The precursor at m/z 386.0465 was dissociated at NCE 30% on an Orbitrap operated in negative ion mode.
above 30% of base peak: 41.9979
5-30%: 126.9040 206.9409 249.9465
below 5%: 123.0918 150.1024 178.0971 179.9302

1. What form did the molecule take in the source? [M-H]-
2. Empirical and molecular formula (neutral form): C13H18IN5O
3. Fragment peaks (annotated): 249.9465 C5H5IN3O-, 206.9409 C4H4IN2-, 126.9040 I-, 41.9979 CNO-
4. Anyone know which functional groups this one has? amide; pyrazole
5. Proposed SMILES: Cn1ncc(I)c1C(=O)NCc1cc(C(C)(C)C)n[nH]1
6. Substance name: N-[(5-tert-butyl-1H-pyrazol-3-yl)methyl]-4-iodo-1-methyl-1H-pyrazole-5-carboxamide
